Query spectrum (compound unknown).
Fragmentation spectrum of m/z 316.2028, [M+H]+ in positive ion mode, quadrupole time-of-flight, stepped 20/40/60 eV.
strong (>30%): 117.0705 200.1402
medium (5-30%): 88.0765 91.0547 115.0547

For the [M+H]+ case the neutral comes to 316.2028 - 1.0073 = 315.1955 Da.
Formula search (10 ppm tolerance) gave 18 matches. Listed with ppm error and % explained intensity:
C11H25N9S +0.5 ppm, 82%
C15H26FN3O3 -0.9 ppm, 87%
C18H25N3O2 +2.7 ppm, 100%
C8H23F2N9O2 +4.0 ppm, 81%
C11H22FN9O +7.6 ppm, 87%
Taking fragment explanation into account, C18H25N3O2 ranks highest (+2.7 ppm; RDBE 8).
Can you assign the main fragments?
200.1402 C9H18N3O2+, loss of C9H8
117.0705 C9H9+, loss of C9H17N3O2
115.0547 C9H7+, loss of C9H19N3O2
91.0547 C7H7+, loss of C11H19N3O2; benzyl/tropylium
88.0765 C4H10NO+, loss of C14H16N2O
Portions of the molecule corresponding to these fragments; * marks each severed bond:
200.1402 *N(CCCO)Cc1noc(CCC)n1
117.0705 *C1CCc2ccccc21
115.0547 *C1CCc2ccccc21
91.0547 *Cc1ccccc1*
Structure: CCCc1nc(CN(CCCO)C2CCc3ccccc32)no1 (C18H25N3O2).
